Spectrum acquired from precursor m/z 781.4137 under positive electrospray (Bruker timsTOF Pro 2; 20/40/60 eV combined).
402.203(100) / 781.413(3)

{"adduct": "[2M+Na]+", "formula": "C20H25N7O"}
